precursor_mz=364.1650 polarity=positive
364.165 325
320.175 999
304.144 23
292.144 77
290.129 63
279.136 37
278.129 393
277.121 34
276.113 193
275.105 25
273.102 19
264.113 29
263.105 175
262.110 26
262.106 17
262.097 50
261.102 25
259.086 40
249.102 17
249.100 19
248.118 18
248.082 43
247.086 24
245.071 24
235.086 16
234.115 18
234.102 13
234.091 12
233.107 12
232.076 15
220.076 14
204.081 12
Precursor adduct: [M+H]+. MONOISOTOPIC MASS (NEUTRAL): 363.1583. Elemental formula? C21H21N3O3. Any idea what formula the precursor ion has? C21H22N3O3+. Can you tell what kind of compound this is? Quinoline carboxylic acids. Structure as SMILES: CNc1ncc(-c2ccc3c(=O)c(C(=O)O)cn(C4CC4)c3c2C)cc1C. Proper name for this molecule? Ozenoxacin. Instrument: Orbitrap ID-X, MSn scans merged into one pseudo-MS2. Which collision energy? merged NCE 20/30/40/60.
